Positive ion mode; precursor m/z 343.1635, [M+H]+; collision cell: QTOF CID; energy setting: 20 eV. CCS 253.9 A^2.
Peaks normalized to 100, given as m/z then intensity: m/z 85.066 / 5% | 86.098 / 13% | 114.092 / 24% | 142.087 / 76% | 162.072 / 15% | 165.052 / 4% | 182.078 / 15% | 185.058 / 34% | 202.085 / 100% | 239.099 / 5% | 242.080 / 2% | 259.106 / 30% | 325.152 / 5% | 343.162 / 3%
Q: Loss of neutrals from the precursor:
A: H2O (water) to 325.152
Q: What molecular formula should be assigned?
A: C17H21F3N2O2
Q: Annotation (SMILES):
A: CCC(C)C(=O)NCC(=O)NC1CC1c1ccccc1C(F)(F)F
Q: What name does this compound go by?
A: 2-methyl-N-[({2-[2-(trifluoromethyl)phenyl]cyclopropyl}carbamoyl)methyl]butanamide
